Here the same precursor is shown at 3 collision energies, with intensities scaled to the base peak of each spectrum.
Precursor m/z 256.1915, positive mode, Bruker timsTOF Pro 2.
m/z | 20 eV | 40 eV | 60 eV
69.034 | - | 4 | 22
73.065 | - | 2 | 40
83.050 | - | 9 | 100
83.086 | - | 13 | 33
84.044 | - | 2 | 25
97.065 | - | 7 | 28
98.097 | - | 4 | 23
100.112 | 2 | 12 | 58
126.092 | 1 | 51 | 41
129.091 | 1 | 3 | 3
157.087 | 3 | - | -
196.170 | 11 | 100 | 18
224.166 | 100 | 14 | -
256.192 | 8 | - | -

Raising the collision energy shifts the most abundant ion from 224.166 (C13H22NO2+) to 83.050 (C5H7O+).
Adduct	[M+H]+
Fragments	224.166 C13H22NO2+, 196.170 C12H22NO+, 126.092 C7H12NO+, 100.112 C6H14N+, 98.097 C6H12N+, 97.065 C6H9O+, 84.044 C4H6NO+, 83.086 C6H11+
Formula	C14H25NO3
Smiles	COC(=O)CC(C)(C)CC(=O)N1CC(C)C(C)C1
